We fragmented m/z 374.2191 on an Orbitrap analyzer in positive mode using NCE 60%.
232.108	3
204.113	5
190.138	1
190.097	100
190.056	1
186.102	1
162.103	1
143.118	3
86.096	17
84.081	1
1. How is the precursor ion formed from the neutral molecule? [M+H]+
2. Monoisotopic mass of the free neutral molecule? 373.2114
3. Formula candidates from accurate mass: C11H29ClFN9O2 (+0.4 ppm), C19H27N5O3 (+1.2 ppm), C17H32N3O4P (-3.3 ppm), C18H32ClN3O3 (-3.7 ppm), C14H27F4N5O2 (+4.7 ppm); 22 CHNOPSFCl formulas within 5 ppm
4. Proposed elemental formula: C19H27N5O3
5. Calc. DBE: 9
6. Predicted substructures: amide, pyridine, piperidine, pyrazole
7. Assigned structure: N1(C(=O)CNC(=O)CCc2c(C)c3c(C)nn(C)c3[nH]c2=O)CCCCC1
